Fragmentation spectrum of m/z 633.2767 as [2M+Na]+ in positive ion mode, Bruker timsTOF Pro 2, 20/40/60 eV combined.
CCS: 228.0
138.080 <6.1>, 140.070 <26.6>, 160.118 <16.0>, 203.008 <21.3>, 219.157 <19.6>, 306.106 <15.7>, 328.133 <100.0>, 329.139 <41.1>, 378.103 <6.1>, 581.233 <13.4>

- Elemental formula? C17H20FNO3
- Which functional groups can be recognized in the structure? imide; benzene ring; aryl fluoride
- Propose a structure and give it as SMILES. O=C1CC(Cc2ccc(F)cc2)C(=O)N1CCC1CCCO1
